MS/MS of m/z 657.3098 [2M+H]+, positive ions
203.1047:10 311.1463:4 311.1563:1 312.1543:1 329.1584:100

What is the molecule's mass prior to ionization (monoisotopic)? 328.1511
Neutral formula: C15H19F3N4O
How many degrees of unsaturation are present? 7
Which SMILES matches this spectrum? O=C(NCc1nnc[nH]1)C12CC3CC(C1)CC(C(F)(F)F)(C3)C2
Instrument: Bruker timsTOF Pro 2
Collision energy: 40 eV
Collision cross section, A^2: 243.2
